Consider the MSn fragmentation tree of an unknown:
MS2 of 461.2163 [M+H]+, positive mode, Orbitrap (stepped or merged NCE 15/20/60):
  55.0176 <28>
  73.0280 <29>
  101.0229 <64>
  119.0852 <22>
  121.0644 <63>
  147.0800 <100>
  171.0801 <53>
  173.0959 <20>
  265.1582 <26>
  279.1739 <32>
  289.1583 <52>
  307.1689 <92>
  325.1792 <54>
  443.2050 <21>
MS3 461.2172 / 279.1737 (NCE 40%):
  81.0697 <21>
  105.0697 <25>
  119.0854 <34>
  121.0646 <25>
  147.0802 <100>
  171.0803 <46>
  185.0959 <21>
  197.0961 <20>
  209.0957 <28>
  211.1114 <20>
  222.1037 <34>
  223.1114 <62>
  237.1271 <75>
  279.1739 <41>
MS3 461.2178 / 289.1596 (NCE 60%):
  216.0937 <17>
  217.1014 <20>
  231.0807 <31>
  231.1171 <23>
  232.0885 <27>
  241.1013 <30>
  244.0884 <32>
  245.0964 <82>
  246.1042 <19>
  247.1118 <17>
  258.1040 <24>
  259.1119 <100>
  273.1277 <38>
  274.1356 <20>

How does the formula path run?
C25H33O8+, minus C5H10O7 gives C20H23O+
C25H33O8+, minus C4H12O7 gives C21H21O+
formula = C25H32O8
smiles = C12CCC3=CC(=O)C=CC3(C)C1C(O)CC1(C)C2CCC1(O)C(=O)COC(=O)CCC(=O)O
name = Prednisolone hemisuccinate
